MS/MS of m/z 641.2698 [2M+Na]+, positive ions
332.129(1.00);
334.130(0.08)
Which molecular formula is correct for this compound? C16H23NO3S. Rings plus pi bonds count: 6. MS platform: Bruker timsTOF Pro 2. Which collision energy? 60 eV. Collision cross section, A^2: 242.0.
